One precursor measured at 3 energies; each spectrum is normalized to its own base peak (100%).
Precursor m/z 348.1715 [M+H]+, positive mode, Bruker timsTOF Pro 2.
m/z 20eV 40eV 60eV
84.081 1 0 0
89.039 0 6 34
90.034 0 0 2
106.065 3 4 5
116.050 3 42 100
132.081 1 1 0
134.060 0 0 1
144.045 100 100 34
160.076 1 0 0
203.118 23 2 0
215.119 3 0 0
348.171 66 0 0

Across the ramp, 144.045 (C9H6NO+) is the base peak at the low end and 116.050 (C8H6N+) at the high end.
Formula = C21H21N3O2
Smiles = CCN(C(=O)c1cccc(CC#N)c1)C1CCN(c2ccccc2)C1=O
